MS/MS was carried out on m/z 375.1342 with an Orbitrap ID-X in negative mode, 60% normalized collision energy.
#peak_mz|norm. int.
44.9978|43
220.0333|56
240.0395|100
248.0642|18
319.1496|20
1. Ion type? [M+Cl]-
2. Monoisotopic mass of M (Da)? 340.1650
3. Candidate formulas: C19H23F3O2 (-0.6 ppm), C16H33ClOS2 (-3.9 ppm), C16H24F4O3 (-4.0 ppm); 25 CHNOPSFCl formulas within 5 ppm
4. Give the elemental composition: C19H23F3O2
5. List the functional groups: phenol, benzene ring, trifluoromethyl, long alkyl chain
6. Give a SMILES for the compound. CCCCCCCCC=C1C=C(C(F)(F)F)c2cc(O)c(O)cc21
7. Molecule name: (E/Z)-E64FC26
